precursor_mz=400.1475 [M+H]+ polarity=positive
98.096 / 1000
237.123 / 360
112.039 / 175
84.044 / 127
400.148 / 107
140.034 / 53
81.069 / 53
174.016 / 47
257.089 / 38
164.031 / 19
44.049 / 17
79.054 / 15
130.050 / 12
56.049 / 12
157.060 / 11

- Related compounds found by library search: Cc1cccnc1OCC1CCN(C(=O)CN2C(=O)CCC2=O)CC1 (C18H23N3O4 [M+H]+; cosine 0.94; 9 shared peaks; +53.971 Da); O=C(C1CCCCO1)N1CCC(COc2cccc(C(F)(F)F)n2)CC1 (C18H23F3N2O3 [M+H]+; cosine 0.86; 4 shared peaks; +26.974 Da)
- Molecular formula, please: C18H20F3N3O4
- Which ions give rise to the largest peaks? 257.089 C12H12F3N2O+, 237.123 C12H17N2O3+, 174.016 C7H3F3NO+, 140.034 C6H6NO3+, 112.039 C5H6NO2+, 98.096 C6H12N+, 84.044 C4H6NO+, 81.069 C6H9+
- What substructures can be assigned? amide; imide; pyridine; piperidine; trifluoromethyl
- In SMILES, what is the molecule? O=C(CN1C(=O)CCC1=O)N1CCC(COc2cccc(C(F)(F)F)n2)CC1
- MS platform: Orbitrap ID-X
- Which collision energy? merged NCE 20/30/60
